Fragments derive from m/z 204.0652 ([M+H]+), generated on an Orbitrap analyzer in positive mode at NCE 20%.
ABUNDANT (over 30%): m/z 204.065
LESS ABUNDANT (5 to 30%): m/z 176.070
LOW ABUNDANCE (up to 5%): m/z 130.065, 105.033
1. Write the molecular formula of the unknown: C11H9NO3
2. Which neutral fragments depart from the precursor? CO (carbon monoxide) to 176.070
3. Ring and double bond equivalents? 8
4. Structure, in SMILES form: O=C(O)Cc1cc(-c2ccccc2)on1
